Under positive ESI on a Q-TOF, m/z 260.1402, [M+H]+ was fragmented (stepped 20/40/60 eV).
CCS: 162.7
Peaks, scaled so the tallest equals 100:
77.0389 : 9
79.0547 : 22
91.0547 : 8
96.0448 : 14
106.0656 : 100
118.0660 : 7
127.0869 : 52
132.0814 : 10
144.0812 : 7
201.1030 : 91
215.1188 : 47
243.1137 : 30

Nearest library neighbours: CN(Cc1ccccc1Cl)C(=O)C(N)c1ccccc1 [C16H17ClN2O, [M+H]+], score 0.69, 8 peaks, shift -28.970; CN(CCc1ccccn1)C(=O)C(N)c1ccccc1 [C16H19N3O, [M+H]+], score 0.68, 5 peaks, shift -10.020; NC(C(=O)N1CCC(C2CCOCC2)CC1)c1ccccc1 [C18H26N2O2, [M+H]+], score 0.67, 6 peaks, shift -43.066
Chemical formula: C14H17N3O2
Are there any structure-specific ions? 91.0547 = benzyl/tropylium; 77.0389 = phenyl
Molecular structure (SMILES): Cc1cc(CN(C)C(=O)C(N)c2ccccc2)no1
